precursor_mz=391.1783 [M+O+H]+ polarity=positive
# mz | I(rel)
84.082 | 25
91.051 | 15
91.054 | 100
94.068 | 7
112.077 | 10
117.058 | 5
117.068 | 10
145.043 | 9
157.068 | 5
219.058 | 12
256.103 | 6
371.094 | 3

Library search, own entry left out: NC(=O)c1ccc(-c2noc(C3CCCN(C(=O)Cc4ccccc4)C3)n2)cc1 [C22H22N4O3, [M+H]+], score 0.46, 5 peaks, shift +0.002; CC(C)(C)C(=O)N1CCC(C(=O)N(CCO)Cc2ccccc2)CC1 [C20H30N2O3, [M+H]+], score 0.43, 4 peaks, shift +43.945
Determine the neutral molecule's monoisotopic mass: 374.1776
Which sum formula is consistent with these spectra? C19H26N4O2S
What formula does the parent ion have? C19H27N4O3S+
Q: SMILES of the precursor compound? COCCn1cnnc1SCC(=O)NC(C)c1ccc2c(c1)CCCC2
MS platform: Bruker timsTOF Pro 2
Collision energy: 60 eV
Collision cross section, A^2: 189.9
